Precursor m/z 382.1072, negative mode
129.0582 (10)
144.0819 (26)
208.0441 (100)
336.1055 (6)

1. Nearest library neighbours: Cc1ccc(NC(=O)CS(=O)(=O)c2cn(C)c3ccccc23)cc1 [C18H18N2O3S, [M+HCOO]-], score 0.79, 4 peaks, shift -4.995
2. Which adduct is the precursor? [M+HCOO]-
3. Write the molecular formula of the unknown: C15H19N3O4S
4. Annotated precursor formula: C16H20N3O6S-
5. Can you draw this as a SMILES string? Cc1c(S(=O)(=O)N2CCOCC2C(N)=O)c2ccccc2n1C
6. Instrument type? Bruker timsTOF Pro 2
7. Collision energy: 20/40/60 eV combined
8. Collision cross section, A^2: 179.0
